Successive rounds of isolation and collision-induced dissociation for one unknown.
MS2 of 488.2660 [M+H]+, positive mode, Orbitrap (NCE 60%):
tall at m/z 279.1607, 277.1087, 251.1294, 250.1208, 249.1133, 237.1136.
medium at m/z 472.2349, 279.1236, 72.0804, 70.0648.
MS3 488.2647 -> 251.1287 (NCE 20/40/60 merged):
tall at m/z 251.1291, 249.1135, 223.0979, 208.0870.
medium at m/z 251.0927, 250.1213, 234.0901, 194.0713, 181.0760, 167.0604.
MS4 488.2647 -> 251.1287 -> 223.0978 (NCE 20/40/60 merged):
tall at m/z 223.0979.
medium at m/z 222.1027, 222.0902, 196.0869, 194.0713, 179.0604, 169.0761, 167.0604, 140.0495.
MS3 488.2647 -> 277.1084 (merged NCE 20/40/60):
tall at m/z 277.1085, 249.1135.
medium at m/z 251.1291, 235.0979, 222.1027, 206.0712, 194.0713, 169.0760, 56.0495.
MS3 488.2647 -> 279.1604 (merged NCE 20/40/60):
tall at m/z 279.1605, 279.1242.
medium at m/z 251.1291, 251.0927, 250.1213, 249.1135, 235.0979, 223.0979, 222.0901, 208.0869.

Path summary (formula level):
C28H34N5O3+ -(C13H19NO3)-> C15H15N4+ -(C2H4)-> C13H11N4+
C28H34N5O3+ -(C12H21NO2)-> C16H13N4O+
C28H34N5O3+ -(C11H15NO3)-> C17H19N4+
What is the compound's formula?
C28H33N5O3
Structure, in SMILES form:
CCN(CC)c1ncnc2c(-c3ccccc3)cn(CC(=O)NCCc3ccc(OC)c(OC)c3)c12
